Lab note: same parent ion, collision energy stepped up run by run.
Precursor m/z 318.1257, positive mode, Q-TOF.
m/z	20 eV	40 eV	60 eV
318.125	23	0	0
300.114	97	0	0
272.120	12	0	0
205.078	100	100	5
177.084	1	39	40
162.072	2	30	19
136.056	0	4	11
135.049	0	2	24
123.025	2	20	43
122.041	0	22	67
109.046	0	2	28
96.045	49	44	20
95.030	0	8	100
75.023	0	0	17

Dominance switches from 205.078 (C11H10FN2O+) to 95.030 (C6H4F+) across the collision energy range.
What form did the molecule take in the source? [M+H]+. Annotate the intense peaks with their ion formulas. 300.114 C16H15FN3O2+, 272.120 C15H15FN3O+, 205.078 C11H10FN2O+, 177.084 C10H10FN2+, 109.046 C7H6F+, 95.030 C6H4F+, 75.023 C6H3+. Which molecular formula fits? C16H16FN3O3. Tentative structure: OC(C=C)C(=O)N1CC(C)(c2nnc(-c3cccc(F)c3)o2)C1. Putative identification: 1-{3-[5-(3-fluorophenyl)-1,3,4-oxadiazol-2-yl]-3-methylazetidin-1-yl}-2-hydroxybut-3-en-1-one.
